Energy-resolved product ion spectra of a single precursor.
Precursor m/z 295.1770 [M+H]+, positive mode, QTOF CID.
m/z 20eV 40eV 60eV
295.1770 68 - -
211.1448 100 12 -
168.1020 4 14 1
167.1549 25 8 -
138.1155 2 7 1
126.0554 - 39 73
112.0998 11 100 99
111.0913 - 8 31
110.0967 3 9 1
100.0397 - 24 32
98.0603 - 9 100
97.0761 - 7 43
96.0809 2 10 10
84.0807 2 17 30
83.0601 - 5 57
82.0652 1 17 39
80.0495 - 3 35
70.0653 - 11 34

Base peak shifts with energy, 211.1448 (C11H19N2O2+) first, then 98.0603 (C5H8NO+) at the top of the ramp.
Which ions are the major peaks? 211.1448 C11H19N2O2+; 168.1020 C9H14NO2+; 167.1549 C10H19N2+; 126.0554 C6H8NO2+; 112.0998 C6H12N2+; 111.0913 C6H11N2+; 100.0397 C4H6NO2+; 98.0603 C5H8NO+. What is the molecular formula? C14H22N4O3. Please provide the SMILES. C1CN(C2CC(C)OC2=O)CCCN1Cc1noc(C)n1.
